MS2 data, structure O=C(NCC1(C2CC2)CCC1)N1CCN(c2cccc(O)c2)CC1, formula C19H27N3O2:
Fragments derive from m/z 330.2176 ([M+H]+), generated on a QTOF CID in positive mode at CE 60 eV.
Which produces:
mass	Abund	Annotation
136.0759	100	C8H10NO+
134.0602	42	C8H8NO+
91.0543	19	C7H7+
94.0420	14
107.0488	9	C7H7O+
179.1182	9	C10H15N2O+
122.0595	9	C7H8NO+
148.0758	8	C9H10NO+
118.0656	8	C8H8N+
106.0650	7	C7H8N+
133.0518	7	C8H7NO+
93.0333	7	C6H5O+
79.0536	6	C6H7+
120.0440	6	C7H6NO+
